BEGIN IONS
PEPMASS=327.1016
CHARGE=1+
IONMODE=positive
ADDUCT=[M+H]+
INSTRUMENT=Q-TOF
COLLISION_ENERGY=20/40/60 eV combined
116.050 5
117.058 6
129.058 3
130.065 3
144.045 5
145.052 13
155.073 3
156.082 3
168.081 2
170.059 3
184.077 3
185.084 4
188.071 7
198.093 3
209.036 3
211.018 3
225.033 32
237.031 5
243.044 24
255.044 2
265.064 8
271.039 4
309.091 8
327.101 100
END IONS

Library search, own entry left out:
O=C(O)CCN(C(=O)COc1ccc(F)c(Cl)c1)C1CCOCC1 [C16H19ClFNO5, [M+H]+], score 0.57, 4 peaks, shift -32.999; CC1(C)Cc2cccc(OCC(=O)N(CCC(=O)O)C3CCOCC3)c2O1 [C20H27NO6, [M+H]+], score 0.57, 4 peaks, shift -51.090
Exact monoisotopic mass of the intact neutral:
326.0936
Candidate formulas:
C13H16FN4O3P (-0.3 ppm), C14H18N2O5S (+2.1 ppm), C19H15FO4 (-3.4 ppm), C17H23ClS2 (+4.1 ppm); 76 CHNOPSFCl formulas within 10 ppm
Determine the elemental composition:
C14H18N2O5S
Can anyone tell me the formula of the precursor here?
C14H19N2O5S+
Which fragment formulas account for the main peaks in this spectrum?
243.044 C9H11N2O4S+; 225.033 C9H9N2O3S+; 145.052 C9H7NO+
Suggested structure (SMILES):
NS(=O)(=O)c1ccc(N2CCOC(C3CC3)C2)c(C(=O)O)c1
